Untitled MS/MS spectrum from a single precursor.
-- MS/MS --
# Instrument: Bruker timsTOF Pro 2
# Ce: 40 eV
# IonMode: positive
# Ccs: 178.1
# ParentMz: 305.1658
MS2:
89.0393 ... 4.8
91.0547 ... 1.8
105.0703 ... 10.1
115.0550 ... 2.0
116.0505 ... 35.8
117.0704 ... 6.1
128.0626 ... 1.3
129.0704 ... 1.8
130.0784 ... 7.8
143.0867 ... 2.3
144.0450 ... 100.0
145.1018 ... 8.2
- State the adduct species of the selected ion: [M+H]+
- What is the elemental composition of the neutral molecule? C20H20N2O
- Can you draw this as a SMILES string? Cc1ccccc1C1CCN(C(=O)c2cccc(CC#N)c2)C1
